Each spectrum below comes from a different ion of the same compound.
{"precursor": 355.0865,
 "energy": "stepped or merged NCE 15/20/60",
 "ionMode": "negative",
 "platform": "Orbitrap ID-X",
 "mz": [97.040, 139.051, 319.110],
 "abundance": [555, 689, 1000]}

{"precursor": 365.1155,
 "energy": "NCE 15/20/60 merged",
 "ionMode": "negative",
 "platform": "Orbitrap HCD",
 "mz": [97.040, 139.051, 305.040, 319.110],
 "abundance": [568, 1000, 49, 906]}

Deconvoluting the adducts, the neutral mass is 320.1171 from 355.0865 as [M+Cl]-; 320.1173 from 365.1155 as [M+HCOO]-.
What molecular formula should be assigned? C16H17FN2O4
Key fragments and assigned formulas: from the [M+HCOO]- precursor, 319.110 C16H16FN2O4-; 97.040 C4H5N2O-
Elucidated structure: COC(=O)C1C(c2cccc(F)c2)c2c([nH][nH]c2=O)CC1(C)O
